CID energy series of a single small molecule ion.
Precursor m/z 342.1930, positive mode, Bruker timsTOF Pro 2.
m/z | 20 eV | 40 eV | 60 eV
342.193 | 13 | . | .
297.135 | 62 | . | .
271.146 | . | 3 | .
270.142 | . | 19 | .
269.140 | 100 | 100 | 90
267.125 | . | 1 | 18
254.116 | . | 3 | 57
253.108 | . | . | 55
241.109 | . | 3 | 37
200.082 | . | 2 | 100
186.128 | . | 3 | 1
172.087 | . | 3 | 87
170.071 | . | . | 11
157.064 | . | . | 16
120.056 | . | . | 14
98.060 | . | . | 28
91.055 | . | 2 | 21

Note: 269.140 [C15H17N4O+] is the top peak at low CE, replaced by 200.082 [C11H10N3O+] once the energy is high.
1. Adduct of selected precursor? [M+H]+
2. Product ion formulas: 297.135 C16H17N4O2+; 269.140 C15H17N4O+; 267.125 C15H15N4O+; 253.108 C14H13N4O+; 241.109 C13H13N4O+; 200.082 C11H10N3O+; 172.087 C10H10N3+; 170.071 C10H8N3+
3. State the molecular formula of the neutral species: C18H23N5O2
4. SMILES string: c1cc(-c2nc(CC)cc(=O)[nH]2)cnc1N1CCCC1C(=O)N(C)C
5. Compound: 1-[5-(4-ethyl-6-oxo-1,6-dihydropyrimidin-2-yl)pyridin-2-yl]-N,N-dimethylpyrrolidine-2-carboxamide
